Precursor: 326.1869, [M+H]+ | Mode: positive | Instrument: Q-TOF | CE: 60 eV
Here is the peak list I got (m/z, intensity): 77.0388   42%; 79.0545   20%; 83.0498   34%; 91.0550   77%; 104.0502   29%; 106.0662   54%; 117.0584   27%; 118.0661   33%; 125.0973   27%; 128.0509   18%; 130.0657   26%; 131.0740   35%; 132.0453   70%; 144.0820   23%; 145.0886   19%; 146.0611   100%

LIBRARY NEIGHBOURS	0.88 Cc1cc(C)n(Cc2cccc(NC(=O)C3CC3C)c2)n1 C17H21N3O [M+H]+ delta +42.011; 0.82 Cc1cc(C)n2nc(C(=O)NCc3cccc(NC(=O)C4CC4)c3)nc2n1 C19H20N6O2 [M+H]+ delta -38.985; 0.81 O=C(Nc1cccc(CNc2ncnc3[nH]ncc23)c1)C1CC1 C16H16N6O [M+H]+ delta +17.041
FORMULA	C19H23N3O2
PRECURSOR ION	C19H24N3O2+
FRAGMENTS	146.0611 C9H8NO+; 132.0453 C8H6NO+; 131.0740 C9H9N+; 118.0661 C8H8N+; 106.0662 C7H8N+; 91.0550 C7H7+; 83.0498 C5H7O+; 77.0388 C6H5+
DIAGNOSTIC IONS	91.0550 = benzyl/tropylium; 77.0388 = phenyl
SMILES	O=C(Nc1cccc(Cn2cccnc2=O)c1)C1C(C)(C)C1(C)C
NAME	2,2,3,3-tetramethyl-N-{3-[(2-oxo-1,2-dihydropyrimidin-1-yl)methyl]phenyl}cyclopropane-1-carboxamide
